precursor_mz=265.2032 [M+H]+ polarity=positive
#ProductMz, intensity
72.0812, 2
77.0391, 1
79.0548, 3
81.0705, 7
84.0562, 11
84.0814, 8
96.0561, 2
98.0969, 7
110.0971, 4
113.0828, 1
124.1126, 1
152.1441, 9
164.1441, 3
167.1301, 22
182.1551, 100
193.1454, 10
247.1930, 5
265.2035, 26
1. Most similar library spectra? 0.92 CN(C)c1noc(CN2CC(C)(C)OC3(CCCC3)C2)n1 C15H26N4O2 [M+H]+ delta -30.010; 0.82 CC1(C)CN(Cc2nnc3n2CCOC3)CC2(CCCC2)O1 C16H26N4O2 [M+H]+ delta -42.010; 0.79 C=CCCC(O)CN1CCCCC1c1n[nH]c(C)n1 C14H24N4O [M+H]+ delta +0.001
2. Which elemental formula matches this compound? C14H24N4O
3. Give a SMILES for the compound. Cn1ncnc1CN1CC(C)(C)OC2(CCCC2)C1
4. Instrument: Bruker timsTOF Pro 2
5. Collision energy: stepped 20/40/60 eV
